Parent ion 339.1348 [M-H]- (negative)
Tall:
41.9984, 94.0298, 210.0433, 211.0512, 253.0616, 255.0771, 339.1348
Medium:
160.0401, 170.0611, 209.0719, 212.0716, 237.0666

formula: C19H20N2O4
fragments: 255.0771 C14H11N2O3-; 253.0616 C14H9N2O3-; 211.0512 C12H7N2O2-; 210.0433 C12H6N2O2-; 94.0298 C5H4NO-
diagnostic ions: 41.9984 = cyanate
groups: amide; ketone; benzene ring; pyridine
smiles: CC(=O)c1cccc(NC(=O)c2ccc(OC3CCOCC3)nc2)c1
instrument: Orbitrap ID-X, MSn scans merged into one pseudo-MS2
collision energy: stepped or merged NCE 20/40/45/60
